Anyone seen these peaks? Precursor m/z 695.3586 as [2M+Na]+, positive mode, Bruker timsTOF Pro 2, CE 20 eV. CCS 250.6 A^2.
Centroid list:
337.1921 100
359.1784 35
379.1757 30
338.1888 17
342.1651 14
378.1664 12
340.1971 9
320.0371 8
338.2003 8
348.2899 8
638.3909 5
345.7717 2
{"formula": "C18H25FN2O3", "precursor_ion": "C36H50F2N4NaO6+", "rdbe": "7", "smiles": "CC1CC(CNC(=O)NCc2cccc(OC3CC3)c2F)C(C)O1", "name": "1-[(3-cyclopropoxy-2-fluorophenyl)methyl]-3-[(2,5-dimethyloxolan-3-yl)methyl]urea"}
